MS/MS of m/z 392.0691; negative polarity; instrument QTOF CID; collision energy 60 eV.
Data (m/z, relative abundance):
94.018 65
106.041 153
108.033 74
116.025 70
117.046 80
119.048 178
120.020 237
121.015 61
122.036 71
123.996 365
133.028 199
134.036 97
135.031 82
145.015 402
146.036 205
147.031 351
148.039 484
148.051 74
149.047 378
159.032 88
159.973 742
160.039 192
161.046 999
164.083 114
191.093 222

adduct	[M-H]-
formula	C17H17Cl2N5O2
smiles	CCCN(CC(=O)Nc1ccc(Cl)cc1Cl)c1ncnc2onc(C)c12
